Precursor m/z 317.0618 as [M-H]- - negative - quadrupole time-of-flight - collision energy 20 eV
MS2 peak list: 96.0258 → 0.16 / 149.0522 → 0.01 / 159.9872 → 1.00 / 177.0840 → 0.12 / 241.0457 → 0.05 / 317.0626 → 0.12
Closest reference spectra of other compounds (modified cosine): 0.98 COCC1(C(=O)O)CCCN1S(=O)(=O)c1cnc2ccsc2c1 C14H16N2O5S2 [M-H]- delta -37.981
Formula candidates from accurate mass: C17H16Cl2N2 (+0.1 ppm), C12H15FN2O5S (+1.6 ppm), C10H21Cl2N2O3P (+7.5 ppm), C11H18F3O3PS (+7.7 ppm), C10H19ClO9 (-8.4 ppm); 79 CHNOPSFCl formulas within 10 ppm
What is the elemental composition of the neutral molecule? C12H15FN2O5S
Major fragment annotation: 241.0457 C10H10FN2O2S-; 159.9872 C5H3FNO2S-; 96.0258 C5H3FN-
What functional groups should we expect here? carboxylic acid; methoxy; sulfonamide; pyridine; pyrrolidine; aryl fluoride
What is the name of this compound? 1-[(5-fluoropyridin-3-yl)sulfonyl]-2-(methoxymethyl)pyrrolidine-2-carboxylic acid
Proposed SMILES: COCC1(C(=O)O)CCCN1S(=O)(=O)c1cncc(F)c1
